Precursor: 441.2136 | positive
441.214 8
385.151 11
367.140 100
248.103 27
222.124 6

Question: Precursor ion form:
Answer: [M+H]+
Question: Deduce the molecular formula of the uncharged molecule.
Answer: C23H28N4O5
Question: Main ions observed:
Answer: 385.151 C19H21N4O5+; 367.140 C19H19N4O4+; 248.103 C12H14N3O3+
Question: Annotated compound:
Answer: butyl 4-(1,3-dimethyl-2,4-dioxo-7-propyl-2,3,4,7-tetrahydro-1H-pyrrolo(2,3-d)pyrimidine-6-carboxamido)benzoate
Question: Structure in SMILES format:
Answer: CCCCOC(=O)c1ccc(NC(=O)c2cc3c(=O)n(C)c(=O)n(C)c3n2CCC)cc1
Question: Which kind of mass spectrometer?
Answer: Orbitrap ID-X
Question: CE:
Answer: NCE 20%
